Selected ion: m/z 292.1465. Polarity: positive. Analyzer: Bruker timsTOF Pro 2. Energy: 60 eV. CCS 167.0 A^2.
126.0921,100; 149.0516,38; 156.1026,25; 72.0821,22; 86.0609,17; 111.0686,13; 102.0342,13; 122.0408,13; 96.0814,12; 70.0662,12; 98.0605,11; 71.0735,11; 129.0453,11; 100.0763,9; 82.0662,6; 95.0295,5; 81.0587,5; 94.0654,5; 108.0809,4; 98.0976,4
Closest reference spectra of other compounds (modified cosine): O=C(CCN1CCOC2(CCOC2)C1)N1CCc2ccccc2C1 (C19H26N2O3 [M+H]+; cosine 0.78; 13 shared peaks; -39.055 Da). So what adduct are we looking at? [M+H]+. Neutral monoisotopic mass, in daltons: 291.1383. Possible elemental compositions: C7H20ClF2N7O (+2.2 ppm), C15H18FN3O2 (+3.2 ppm), C8H15F2N9O (+8.5 ppm), C10H16F3N7 (-9.3 ppm), C10H21N5O3S (+9.3 ppm); 19 CHNOPSFCl formulas within 10 ppm. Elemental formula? C15H18FN3O2. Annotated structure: Fc1cccc2[nH]c(CN3CCOC4(CCOC4)C3)nc12.
